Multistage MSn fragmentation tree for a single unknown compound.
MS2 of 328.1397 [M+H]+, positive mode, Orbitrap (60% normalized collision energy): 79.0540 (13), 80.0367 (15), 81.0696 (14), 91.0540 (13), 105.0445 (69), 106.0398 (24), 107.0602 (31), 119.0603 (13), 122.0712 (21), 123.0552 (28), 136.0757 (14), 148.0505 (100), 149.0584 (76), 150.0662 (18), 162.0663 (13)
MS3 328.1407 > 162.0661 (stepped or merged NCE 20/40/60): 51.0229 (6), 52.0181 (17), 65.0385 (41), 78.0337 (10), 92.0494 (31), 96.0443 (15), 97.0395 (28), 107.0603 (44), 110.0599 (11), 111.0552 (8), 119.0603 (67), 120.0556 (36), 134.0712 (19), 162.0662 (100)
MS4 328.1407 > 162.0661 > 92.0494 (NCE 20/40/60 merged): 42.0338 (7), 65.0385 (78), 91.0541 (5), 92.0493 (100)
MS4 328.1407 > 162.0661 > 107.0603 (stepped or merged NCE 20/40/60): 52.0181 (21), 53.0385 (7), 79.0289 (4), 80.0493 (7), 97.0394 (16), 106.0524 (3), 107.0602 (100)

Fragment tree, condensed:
C16H18N5O3+ -(C8H10N2O2)-> C8H8N3O+ -(C2H2N2O)-> C6H6N+
C16H18N5O3+ -(C8H10N2O2)-> C8H8N3O+ -(C2HNO)-> C6H7N2+
FORMULA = C16H17N5O3
SMILES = CC1(c2cnccn2)NC(=O)N(Cc2noc3c2CCCC3)C1=O
